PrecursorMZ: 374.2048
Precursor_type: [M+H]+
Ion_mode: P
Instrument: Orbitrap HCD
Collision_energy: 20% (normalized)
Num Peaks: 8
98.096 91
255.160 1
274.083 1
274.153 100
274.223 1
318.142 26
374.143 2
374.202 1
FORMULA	C18H26F3N3O2
FRAGMENTS	318.142 C14H19F3N3O2+, 274.153 C13H19F3N3+, 98.096 C6H12N+
RDBE	6
SMILES	CN(CC1CCN(C(=O)OC(C)(C)C)CC1)c1cc(C(F)(F)F)ccn1
